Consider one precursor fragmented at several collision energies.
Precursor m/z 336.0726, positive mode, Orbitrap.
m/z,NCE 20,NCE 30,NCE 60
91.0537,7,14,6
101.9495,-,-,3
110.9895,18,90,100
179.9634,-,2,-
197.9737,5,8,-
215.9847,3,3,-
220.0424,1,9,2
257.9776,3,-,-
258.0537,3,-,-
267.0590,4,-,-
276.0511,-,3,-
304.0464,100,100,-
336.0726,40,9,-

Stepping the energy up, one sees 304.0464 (C15H14NO2S2+) lose its lead to 110.9895 (C5H3OS+).
Q: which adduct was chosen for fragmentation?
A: [M+H]+
Q: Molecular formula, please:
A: C16H17NO3S2
Q: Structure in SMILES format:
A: COC(=O)c1c(NC(=O)c2cccs2)sc2c1CCC(C)C2
